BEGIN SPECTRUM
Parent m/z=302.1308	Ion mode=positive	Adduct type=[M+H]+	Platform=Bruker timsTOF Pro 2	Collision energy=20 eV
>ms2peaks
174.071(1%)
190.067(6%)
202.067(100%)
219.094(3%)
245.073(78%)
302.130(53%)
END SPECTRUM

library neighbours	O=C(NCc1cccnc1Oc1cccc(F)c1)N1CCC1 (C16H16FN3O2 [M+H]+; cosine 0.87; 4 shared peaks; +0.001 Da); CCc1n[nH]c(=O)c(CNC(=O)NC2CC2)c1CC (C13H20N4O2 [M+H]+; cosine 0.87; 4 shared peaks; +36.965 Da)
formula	C16H16FN3O2
rdbe	10
smiles	C1(NC(=O)NCc2cccnc2Oc2cccc(F)c2)CC1
name	3-cyclopropyl-1-{[2-(3-fluorophenoxy)pyridin-3-yl]methyl}urea
